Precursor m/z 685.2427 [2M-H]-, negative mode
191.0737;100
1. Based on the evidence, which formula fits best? C17H15F2N5O
2. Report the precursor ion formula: C34H29F4N10O2-
3. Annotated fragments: 191.0737 C9H8FN4-
4. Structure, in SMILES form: O=C(NCc1cccc(F)c1)NCc1nc(-c2ccc(F)cc2)n[nH]1
5. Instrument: Bruker timsTOF Pro 2
6. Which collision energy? 60 eV
7. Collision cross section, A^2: 249.7
